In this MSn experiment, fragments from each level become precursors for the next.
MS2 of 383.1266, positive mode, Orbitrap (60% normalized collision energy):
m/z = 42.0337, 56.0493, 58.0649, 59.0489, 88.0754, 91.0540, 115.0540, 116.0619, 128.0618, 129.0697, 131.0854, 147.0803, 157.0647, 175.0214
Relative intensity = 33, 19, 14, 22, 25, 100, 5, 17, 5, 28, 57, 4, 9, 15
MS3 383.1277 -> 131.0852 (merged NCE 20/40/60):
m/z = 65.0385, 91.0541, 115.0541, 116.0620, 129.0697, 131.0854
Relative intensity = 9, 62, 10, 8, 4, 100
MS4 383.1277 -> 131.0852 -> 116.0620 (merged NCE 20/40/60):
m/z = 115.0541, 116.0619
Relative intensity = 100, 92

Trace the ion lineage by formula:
C17H23N2O6S+ -(C7H12N2O6S)-> C10H11+ -(CH3)-> C9H8+
Give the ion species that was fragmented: [M+H]+. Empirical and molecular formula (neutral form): C17H22N2O6S. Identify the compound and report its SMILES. COCCN1CN(S(=O)(=O)c2cc(C(=O)O)cc3c2CCCC3)CC1=O.
